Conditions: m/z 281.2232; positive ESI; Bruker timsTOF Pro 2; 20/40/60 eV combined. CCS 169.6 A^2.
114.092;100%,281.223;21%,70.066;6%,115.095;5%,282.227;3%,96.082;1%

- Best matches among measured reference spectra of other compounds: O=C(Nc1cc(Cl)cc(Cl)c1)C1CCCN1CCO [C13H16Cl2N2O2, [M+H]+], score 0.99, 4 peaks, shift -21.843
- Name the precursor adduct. [M+H]+
- Which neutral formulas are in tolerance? C13H29FN2O3 (-1.1 ppm), C16H28N2O2 (+3.0 ppm), C11H29ClN6 (+6.1 ppm), C9H25FN8O (+8.5 ppm), C11H26F2N6 (-9.9 ppm); 6 CHNOPSFCl formulas within 10 ppm
- Molecular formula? C16H28N2O2
- Formula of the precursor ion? C16H29N2O2+
- Give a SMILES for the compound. O=C(C1CCCN1CCO)N1CCCC1C1CCCC1
- Compound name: 2-[(2S)-2-(2-cyclopentylpyrrolidine-1-carbonyl)pyrrolidin-1-yl]ethan-1-ol
